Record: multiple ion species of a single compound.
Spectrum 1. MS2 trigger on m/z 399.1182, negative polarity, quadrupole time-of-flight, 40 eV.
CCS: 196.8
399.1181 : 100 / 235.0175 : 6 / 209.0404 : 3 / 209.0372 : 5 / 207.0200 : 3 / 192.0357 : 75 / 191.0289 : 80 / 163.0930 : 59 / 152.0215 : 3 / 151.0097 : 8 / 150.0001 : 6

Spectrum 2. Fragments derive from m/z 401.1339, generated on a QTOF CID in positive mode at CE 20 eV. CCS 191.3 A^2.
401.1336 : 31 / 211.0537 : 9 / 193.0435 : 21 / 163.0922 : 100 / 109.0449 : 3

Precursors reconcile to 400.1255 from 399.1182 as [M-H]-, 400.1266 from 401.1339 as [M+H]+.
Question: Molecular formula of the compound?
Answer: C21H21FN2O3S
Question: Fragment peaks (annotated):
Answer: from the [M-H]- precursor, 235.0175 C10H7N2O3S-; 192.0357 C9H8N2OS-; 191.0289 C9H7N2OS-; 163.0930 C11H12F-
Question: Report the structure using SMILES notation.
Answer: Cc1sc2nc(COC(=O)C3(c4ccccc4F)CCCC3)[nH]c(=O)c2c1C
